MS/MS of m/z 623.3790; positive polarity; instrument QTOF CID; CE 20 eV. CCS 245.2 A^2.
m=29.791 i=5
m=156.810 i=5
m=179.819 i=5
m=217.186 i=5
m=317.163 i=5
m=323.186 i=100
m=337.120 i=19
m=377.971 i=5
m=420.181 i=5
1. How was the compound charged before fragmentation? [2M+Na]+
2. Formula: C17H24N4O
